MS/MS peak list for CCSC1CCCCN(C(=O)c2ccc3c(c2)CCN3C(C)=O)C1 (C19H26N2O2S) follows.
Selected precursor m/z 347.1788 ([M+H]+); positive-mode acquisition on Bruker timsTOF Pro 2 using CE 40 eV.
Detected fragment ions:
m/z (Th): 118.0655, 146.0607, 188.0715
I(rel): 5, 100, 65
